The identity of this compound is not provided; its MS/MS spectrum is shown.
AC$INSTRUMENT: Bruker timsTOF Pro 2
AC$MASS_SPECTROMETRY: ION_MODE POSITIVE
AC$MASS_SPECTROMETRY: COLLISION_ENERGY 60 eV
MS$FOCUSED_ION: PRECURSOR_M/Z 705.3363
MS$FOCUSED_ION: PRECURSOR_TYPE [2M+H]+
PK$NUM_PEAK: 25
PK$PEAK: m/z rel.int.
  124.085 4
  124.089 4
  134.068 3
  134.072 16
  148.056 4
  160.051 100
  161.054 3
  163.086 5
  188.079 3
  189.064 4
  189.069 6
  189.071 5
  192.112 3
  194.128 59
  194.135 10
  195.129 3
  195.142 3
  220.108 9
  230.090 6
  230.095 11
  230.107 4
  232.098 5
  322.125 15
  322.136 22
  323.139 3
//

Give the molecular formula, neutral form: C18H20N6O2
Putative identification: (2R,3R)-N-(1H-1,3-benzodiazol-2-yl)-1-methyl-2-(1-methyl-1H-pyrazol-5-yl)-6-oxopiperidine-3-carboxamide
Putative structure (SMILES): CN1C(=O)CCC(C(=O)Nc2nc3ccccc3[nH]2)C1c1ccnn1C
